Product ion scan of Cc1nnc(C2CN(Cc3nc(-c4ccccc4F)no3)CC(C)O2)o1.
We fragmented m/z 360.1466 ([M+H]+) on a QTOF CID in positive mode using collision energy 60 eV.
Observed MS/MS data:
82.066 : 3 <C5H8N+> | 83.061 : 3 <C4H7N2+> | 84.045 : 4 <C4H6NO+> | 84.082 : 10 <C5H10N+> | 98.061 : 3 <C5H8NO+> | 99.056 : 5 <C4H7N2O+> | 111.056 : 27 | 112.076 : 100 <C6H10NO+> | 140.071 : 3 <C7H10NO2+> | 196.109 : 5
